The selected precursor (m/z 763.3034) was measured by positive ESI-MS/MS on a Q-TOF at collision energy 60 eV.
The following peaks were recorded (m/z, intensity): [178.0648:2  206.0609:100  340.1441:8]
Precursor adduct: [2M+H]+. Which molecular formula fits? C24H19N3O2. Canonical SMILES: CC(=O)N1CCc2cc(NC(=O)c3ccccc3-c3ccccc3C#N)ccc21.
